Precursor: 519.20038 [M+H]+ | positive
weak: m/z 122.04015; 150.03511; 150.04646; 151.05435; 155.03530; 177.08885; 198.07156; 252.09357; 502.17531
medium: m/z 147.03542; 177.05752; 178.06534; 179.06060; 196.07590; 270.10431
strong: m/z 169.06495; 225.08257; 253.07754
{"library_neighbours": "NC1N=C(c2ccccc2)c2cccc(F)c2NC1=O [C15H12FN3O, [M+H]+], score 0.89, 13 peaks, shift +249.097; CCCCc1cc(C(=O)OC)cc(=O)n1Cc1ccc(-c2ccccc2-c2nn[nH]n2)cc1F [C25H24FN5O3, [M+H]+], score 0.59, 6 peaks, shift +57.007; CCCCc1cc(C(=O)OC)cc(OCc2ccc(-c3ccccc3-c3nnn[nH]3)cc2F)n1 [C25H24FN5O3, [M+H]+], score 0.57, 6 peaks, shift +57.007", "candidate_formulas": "C31H29ClF2N2O (-1.1 ppm), C26H26F4N4O3 (-1.9 ppm), C26H26N6O6 (+3.3 ppm); 207 CHNOPSFCl formulas within 5 ppm", "formula": "C26H26F4N4O3", "fragments": "253.07754 C15H10FN2O+; 225.08257 C14H10FN2+; 178.06534 C13H8N+; 147.03542 C8H4FN2+; 122.04015 C7H5FN+", "smiles": "NC(=O)C(CC1CC1)C(CCC(F)(F)F)C(=O)NC1N=C(c2ccccc2)c2cccc(F)c2NC1=O", "instrument": "Orbitrap ID-X, MSn scans merged into one pseudo-MS2", "collision_energy": "NCE 20/30/40/60 merged"}
